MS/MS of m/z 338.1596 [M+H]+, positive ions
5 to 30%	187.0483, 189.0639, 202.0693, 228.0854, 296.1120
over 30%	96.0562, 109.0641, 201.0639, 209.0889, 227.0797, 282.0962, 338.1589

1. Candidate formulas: C16H18F3N5 (+2.6 ppm), C10H23N7O4S (-2.7 ppm), C9H21FN9O2P (-4.9 ppm), C10H23ClF3N5O2 (+9.2 ppm); 36 CHNOPSFCl formulas within 10 ppm
2. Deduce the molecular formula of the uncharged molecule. C16H18F3N5
3. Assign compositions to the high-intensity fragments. 227.0797 C11H10F3N2+, 209.0889 C11H11F2N2+, 201.0639 C9H8F3N2+, 109.0641 C5H7N3+, 96.0562 C4H6N3+
4. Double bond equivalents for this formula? 9
5. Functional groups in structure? pyridine; piperidine; trifluoromethyl
6. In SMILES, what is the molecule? c1nnc(C2CCN(c3cccc(C(F)(F)F)n3)CC2)n1C1CC1
7. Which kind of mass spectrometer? Bruker timsTOF Pro 2
8. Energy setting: 40 eV
9. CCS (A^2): 171.9
